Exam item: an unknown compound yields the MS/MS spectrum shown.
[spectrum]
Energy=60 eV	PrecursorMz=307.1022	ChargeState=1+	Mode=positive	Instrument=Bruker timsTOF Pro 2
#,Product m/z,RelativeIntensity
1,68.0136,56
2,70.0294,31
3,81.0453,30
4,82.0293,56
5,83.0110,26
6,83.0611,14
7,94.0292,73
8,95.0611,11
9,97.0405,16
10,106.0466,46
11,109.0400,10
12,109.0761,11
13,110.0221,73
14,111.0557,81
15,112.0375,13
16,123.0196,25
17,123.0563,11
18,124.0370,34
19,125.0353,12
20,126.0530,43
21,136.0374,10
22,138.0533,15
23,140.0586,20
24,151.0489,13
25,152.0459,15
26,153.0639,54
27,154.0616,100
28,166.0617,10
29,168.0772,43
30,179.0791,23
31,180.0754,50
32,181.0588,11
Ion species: [M+H]+
Calc. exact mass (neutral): 306.0940
Elemental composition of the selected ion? C11H14F3N4O3+
Fragment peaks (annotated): 154.0616 C6H8N3O2+, 153.0639 C5H8F3N2+, 111.0557 C5H7N2O+, 110.0221 C3H3F3N+, 106.0466 C4H6F2N+, 94.0292 C5H4NO+, 82.0293 C4H4NO+, 68.0136 C3H2NO+
Which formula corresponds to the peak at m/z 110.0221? C3H3F3N+
Product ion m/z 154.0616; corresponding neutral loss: C5H6F3NO
Elemental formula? C11H13F3N4O3
What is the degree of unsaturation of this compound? 6
Which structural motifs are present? lactam; piperazine; pyrimidine; trifluoromethyl
Structure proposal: O=c1[nH]c(N2CCN(CC(F)(F)F)C(=O)C2)cc(=O)n1C
